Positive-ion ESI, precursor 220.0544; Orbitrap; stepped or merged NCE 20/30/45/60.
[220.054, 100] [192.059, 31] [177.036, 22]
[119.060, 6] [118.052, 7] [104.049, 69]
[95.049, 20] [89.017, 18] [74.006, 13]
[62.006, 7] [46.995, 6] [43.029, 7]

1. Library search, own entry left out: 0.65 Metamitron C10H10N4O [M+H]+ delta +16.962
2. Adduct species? [M+H]+
3. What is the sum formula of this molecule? C10H9N3OS
4. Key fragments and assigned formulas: 192.059 C9H10N3S+; 46.995 CH3S+
5. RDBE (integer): 8
6. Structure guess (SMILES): CSc1nc(=O)c(-c2ccccc2)n[nH]1
